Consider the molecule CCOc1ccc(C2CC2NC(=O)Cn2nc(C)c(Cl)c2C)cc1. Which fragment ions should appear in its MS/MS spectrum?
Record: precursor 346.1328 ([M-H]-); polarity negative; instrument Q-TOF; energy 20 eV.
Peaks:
m=346.133 i=100 C18H21ClN3O2-
m=202.087 i=45 C12H12NO2-
m=129.022 i=44 C5H6ClN2-
m=143.038 i=19 C6H8ClN2-
m=173.049 i=19 C7H10ClN2O-
m=169.018 i=8 C7H6ClN2O-
m=216.103 i=8 C13H14NO2-
m=187.063 i=6
m=317.093 i=6 C16H16ClN3O2-
m=174.092 i=5 C11H12NO-
m=201.080 i=2
